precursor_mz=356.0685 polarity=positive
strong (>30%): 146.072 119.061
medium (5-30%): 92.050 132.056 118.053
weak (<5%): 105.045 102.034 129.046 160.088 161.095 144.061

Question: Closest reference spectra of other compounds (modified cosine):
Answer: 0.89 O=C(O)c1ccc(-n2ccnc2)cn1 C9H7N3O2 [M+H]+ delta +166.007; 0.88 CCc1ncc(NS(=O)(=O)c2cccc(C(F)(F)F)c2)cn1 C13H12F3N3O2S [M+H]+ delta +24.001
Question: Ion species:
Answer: [M+H]+
Question: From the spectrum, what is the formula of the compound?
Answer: C15H12F3N3O2S
Question: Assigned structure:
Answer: CCNc1ccc(C#N)cc1NS(=O)(=O)c1ccc(F)c(F)c1F
Question: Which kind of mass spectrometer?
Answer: Bruker timsTOF Pro 2
Question: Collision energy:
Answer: 60 eV
Question: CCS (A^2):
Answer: 173.6
